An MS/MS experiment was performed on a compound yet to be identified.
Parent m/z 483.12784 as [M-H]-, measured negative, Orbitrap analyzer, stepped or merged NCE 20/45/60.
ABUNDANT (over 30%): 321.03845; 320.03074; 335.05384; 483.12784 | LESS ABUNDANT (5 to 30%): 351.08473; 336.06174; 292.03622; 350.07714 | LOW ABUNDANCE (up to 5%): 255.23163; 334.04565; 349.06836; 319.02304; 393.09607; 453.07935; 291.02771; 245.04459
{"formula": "C25H24O10", "smiles": "COc1c(-c2ccc(O)cc2)cc(OC)c2c1oc1cc(O)c(OC3OC(CO)C(O)C3O)cc12"}
